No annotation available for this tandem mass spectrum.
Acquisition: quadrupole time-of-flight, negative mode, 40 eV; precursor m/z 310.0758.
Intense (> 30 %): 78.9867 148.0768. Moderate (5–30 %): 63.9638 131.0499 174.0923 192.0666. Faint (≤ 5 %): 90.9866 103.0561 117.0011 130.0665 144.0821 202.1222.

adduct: [M-H]-
formula: C14H17NO5S
smiles: O=C(CCc1ccc(C(=O)O)cc1)NC1CCS(=O)(=O)C1
